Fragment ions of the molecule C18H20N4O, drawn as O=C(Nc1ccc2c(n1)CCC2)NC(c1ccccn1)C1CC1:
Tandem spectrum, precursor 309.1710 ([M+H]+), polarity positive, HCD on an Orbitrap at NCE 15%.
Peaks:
strong (>30%): 132.0808 [C9H10N+] 149.1074 [C9H13N2+] 161.0710 [C9H9N2O+]
medium (5-30%): 309.1717 [C18H21N4O+]
weak (<5%): 135.0917 [C8H11N2+]
